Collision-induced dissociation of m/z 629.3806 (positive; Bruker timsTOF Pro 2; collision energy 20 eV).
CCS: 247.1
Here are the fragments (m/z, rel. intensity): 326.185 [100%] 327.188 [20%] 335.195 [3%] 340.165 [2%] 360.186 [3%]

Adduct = [2M+Na]+
Formula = C17H25N3O2
Fragments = 326.185 C17H25N3NaO2+
